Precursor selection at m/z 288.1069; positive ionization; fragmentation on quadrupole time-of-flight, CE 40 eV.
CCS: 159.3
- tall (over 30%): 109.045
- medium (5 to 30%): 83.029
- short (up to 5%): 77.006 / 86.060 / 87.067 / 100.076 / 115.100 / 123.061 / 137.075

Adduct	[M+H]+
Candidate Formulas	C13H18FNO3S (+1.7 ppm), C11H20F3NS2 (+2.4 ppm), C12H17NO7 (-3.1 ppm), C8H19ClFN5OS (+4.7 ppm), C11H15F2N5S (-7.0 ppm); 27 CHNOPSFCl formulas within 10 ppm
Formula	C13H18FNO3S
Precursor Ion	C13H19FNO3S+
Fragments	109.045 C7H6F+, 86.060 C4H8NO+
Groups	amide; sulfone; benzene ring; aryl fluoride
Smiles	CCCNC(=O)C(C)S(=O)(=O)Cc1cccc(F)c1
